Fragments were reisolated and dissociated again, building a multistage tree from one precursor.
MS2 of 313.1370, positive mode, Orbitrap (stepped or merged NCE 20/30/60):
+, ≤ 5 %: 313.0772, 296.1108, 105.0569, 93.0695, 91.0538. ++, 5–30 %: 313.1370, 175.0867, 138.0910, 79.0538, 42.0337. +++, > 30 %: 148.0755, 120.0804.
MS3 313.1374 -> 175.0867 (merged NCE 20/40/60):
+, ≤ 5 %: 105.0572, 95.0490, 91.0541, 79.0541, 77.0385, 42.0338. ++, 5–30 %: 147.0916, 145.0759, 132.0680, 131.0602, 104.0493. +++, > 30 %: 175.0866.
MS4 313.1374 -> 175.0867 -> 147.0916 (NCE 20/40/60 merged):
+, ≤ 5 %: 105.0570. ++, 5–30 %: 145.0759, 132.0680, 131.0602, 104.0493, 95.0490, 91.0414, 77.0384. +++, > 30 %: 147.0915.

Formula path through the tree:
C18H21N2OS+ -(C8H10S)-> C10H11N2O+ -(CO)-> C9H11N2+
- What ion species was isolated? [M+H-H2O]+
- Anyone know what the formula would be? C18H22N2O2S
- Name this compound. 3-(dimethylamino)-N-[(4-hydroxy-4,5,6,7-tetrahydro-1-benzothiophen-4-yl)methyl]benzamide
- Structure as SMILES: CN(C)c1cccc(C(=O)NCC2(O)CCCc3sccc32)c1
